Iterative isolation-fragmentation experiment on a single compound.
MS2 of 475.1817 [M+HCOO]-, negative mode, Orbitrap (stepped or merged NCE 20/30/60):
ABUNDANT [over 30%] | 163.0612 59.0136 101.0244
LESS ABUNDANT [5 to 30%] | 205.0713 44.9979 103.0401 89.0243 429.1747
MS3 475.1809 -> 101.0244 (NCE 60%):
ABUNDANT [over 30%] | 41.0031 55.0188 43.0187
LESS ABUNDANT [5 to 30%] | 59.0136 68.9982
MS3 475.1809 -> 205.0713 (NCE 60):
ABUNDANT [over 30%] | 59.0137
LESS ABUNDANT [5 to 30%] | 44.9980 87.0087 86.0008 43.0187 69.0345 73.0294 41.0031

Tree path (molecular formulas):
C21H31O12- -(C17H26O9)-> C4H5O3-
C21H31O12- -(C13H18O6)-> C8H13O6-
formula: C20H30O10
class: Organic oxygen compounds > Organooxygen compounds > Carbohydrates and carbohydrate conjugates
np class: Shikimates and Phenylpropanoids / Phenylethanoids (C6-C2) / Phenylethanoids
smiles: CC1OC(OCC2OC(OCCc3ccccc3)C(O)C(O)C2O)C(O)C(O)C1O
name: 2-Phenylethyl D-rutinoside
